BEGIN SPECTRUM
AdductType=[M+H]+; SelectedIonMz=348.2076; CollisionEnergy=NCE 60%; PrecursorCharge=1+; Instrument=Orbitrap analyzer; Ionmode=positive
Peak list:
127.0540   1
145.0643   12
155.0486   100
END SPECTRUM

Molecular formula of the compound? C22H25N3O
MS2 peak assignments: 155.0486 C11H7O+
DBE: 12
Detected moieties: amide; tertiary amine; benzene ring; pyrrolidine
Any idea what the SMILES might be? Cn1cccc1C(CNC(=O)c1ccc2ccccc2c1)N1CCCC1
